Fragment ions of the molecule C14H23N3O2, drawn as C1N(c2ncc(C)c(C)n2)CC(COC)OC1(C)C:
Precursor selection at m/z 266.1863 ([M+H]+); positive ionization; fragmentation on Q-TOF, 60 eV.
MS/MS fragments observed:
STRONG [>30%]: 80.050 107.061 136.087 148.087 162.103 174.103
MEDIUM [5-30%]: 82.066 92.037 94.066 109.076 124.087 160.089
